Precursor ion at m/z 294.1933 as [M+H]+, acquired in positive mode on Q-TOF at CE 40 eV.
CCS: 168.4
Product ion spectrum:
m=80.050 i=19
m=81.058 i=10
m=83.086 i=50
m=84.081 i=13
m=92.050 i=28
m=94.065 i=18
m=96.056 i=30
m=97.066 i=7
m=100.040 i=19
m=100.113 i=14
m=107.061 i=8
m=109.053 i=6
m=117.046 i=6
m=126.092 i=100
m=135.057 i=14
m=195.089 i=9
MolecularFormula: C14H23N5O2
Molecular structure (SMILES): COC1CN(C(=O)N2CCC(C)CC2)CC1c1c[nH]nn1
